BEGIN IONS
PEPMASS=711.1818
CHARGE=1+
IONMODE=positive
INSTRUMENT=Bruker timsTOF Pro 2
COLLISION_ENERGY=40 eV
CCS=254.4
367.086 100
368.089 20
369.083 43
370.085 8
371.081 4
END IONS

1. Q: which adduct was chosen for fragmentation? [2M+Na]+
2. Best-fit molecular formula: C15H21ClN2O3S
